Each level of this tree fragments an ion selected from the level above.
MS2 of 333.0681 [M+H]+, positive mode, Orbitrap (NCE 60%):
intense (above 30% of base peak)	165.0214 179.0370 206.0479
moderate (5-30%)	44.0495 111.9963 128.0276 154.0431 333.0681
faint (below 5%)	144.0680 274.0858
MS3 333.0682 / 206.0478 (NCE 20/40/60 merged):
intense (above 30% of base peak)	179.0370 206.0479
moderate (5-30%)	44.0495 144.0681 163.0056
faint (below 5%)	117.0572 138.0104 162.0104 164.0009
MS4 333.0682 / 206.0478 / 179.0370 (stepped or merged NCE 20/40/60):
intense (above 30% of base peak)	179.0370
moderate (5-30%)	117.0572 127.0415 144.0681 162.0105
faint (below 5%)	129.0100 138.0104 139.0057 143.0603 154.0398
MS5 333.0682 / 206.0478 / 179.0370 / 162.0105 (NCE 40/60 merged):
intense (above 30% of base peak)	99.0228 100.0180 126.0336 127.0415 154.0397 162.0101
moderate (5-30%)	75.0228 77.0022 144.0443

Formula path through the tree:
C14H14ClN6S+, minus C4H5N3S gives C10H9ClN3+, minus CHN gives C9H8ClN2+, minus H3N gives C9H5ClN+
- Assigned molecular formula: C14H13ClN6S
- SMILES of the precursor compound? Clc1ccc2ncnc(N3CCN(c4cnsn4)CC3)c2c1
